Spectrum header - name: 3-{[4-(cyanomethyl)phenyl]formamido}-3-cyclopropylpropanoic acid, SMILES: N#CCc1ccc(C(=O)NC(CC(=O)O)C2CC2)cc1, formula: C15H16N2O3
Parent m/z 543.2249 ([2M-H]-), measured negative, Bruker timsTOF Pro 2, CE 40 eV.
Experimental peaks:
dominant (> 30 %) at m/z 271.110,159.056.
intermediate (5–30 %) at m/z 211.086.
minor (≤ 5 %) at m/z 154.051,116.050.
CCS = 227.1
